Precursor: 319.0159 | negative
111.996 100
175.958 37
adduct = [M-H]-
formula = C11H13ClN2O5S
precursor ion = C11H12ClN2O5S-
groups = carboxylic acid, methoxy, sulfonamide, pyridine, pyrrolidine, aryl chloride
smiles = COC1CC(C(=O)O)N(S(=O)(=O)c2cncc(Cl)c2)C1
instrument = Bruker timsTOF Pro 2
collision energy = 40 eV
ccs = 165.0
